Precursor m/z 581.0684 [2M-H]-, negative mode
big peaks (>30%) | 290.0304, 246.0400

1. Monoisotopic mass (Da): 291.0377
2. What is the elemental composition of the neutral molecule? C11H11F2NO4S
3. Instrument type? Bruker timsTOF Pro 2
4. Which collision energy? 20 eV
5. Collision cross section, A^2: 208.8
